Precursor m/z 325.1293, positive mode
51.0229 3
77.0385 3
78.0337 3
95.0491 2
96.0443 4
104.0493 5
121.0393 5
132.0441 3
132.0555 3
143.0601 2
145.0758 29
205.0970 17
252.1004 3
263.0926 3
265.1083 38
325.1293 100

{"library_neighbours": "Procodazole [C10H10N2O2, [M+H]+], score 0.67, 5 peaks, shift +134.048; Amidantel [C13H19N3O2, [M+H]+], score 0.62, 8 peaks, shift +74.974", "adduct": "[M+H]+", "formula": "C17H16N4O3", "fragments": "265.1083 C15H13N4O+, 104.0493 C7H6N+", "smiles": "N(C(=O)COC)c1ccc(-n2c(C)nc3ncccc3c2=O)cc1", "instrument": "Orbitrap ID-X, MSn scans merged into one pseudo-MS2", "collision_energy": "stepped or merged NCE 15/20/40/60"}
